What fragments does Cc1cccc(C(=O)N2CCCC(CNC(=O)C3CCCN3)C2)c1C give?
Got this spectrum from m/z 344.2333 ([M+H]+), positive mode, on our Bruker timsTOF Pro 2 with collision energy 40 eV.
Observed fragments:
High [over 30%]: 133.0657. Mid [5 to 30%]: 105.0711, 247.1812.
